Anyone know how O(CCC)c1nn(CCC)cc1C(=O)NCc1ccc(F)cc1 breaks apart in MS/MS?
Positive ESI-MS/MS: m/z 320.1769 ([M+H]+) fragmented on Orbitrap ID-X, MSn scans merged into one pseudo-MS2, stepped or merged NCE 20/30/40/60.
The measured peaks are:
**Dominant (over 30%)** 83.0287 109.0446 111.0188 153.0657 320.1769
**Intermediate (5 to 30%)** 43.0291 57.0134 63.0228 195.1127 278.1300
**Minor (up to 5%)** 43.0542
